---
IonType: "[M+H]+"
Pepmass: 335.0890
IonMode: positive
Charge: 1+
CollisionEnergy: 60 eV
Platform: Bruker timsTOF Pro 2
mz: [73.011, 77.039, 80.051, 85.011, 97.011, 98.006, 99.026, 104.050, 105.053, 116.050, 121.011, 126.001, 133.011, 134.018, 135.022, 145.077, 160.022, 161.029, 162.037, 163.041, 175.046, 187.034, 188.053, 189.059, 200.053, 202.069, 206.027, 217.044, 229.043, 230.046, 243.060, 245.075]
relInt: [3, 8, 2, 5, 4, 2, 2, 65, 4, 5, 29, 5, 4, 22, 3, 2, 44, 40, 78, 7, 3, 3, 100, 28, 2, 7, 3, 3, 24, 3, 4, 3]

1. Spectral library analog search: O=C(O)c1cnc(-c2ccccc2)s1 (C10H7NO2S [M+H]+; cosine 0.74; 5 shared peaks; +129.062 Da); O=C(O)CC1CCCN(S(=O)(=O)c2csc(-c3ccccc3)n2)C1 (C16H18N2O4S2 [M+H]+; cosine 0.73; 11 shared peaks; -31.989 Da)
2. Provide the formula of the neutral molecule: C16H18N2O2S2
3. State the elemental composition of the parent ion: C16H19N2O2S2+
4. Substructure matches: amide; benzene ring; thiazole
5. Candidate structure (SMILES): CC1CN(C(=O)c2cnc(-c3ccccc3)s2)CC(C)S1=O
6. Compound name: 2,6-dimethyl-4-(2-phenyl-1,3-thiazole-5-carbonyl)-1lambda4-thiomorpholin-1-one
